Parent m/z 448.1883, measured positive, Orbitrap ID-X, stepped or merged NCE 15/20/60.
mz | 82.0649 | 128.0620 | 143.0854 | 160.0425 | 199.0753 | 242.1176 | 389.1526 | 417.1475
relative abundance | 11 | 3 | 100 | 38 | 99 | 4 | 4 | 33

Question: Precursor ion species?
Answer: [M+H]+
Question: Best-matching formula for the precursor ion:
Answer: C22H30N3O5S+
Question: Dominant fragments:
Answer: 417.1475 C21H25N2O5S+; 389.1526 C20H25N2O4S+; 242.1176 C15H16NO2+; 199.0753 C13H11O2+; 160.0425 C6H10NO2S+; 143.0854 C11H11+; 82.0649 C5H8N+
Question: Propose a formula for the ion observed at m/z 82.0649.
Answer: C5H8N+
Question: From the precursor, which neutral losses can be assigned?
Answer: CH5N (methylamine) to 417.1475
Question: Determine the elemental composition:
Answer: C22H29N3O5S
Question: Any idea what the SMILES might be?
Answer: CCc1ccc(-c2ccc(C(=O)N(CC(=O)NC)CC3CCN(S(C)(=O)=O)C3)o2)cc1
